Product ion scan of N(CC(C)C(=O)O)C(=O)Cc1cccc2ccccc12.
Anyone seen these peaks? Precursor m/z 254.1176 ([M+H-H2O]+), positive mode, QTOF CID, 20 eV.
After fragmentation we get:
[69.034,3](C4H5O+) [86.060,99](C4H8NO+) [141.071,100](C11H9+) [153.071,4](C12H9+) [169.064,5](C12H9O+) [170.097,32](C12H12N+) [198.092,7](C13H12NO+) [226.122,3](C15H16NO+) [254.118,18](C16H16NO2+)
Ion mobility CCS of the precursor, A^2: 157.6
